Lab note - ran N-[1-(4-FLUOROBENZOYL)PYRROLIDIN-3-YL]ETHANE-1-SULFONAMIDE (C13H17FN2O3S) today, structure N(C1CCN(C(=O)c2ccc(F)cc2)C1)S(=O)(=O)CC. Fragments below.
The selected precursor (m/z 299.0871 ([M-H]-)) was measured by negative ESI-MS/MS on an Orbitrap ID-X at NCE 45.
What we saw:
41.998 = 0.08 CNO-; 63.962 = 1.00 O2S-; 64.969 = 0.56 HO2S-; 79.980 = 0.36 H2NO2S-; 93.001 = 0.79 C2H5O2S-; 95.029 = 0.10; 108.011 = 0.47 C2H6NO2S-; 120.011 = 0.18 C3H6NO2S-; 138.035 = 0.07; 148.043 = 0.14; 204.069 = 0.08; 207.092 = 0.22 C11H12FN2O-
